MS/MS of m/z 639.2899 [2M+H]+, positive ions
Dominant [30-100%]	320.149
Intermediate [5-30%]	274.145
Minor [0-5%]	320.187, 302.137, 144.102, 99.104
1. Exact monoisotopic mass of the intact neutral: 319.1420
2. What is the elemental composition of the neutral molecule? C17H21NO5
3. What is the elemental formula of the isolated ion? C34H43N2O10+
4. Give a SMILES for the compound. CC1(C(=O)O)CCCN(C(=O)Cc2ccc3c(c2)OCCO3)C1
5. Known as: 1-[2-(2,3-dihydro-1,4-benzodioxin-6-yl)acetyl]-3-methylpiperidine-3-carboxylic acid
6. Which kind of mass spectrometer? Bruker timsTOF Pro 2
7. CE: 40 eV
8. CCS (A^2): 244.2
